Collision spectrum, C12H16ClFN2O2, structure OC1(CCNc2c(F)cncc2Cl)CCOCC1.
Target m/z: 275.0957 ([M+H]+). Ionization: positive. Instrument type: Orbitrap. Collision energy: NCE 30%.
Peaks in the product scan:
strong [over 30%]: 159.0118 [C6H5ClFN2+] | medium [5 to 30%]: 147.0118 [C5H5ClFN2+], 194.9900, 257.0850 [C12H15ClFN2O+], 275.0955 [C12H17ClFN2O2+] | weak [up to 5%]: 81.0696 [C6H9+], 227.0747 [C11H13ClFN2+]
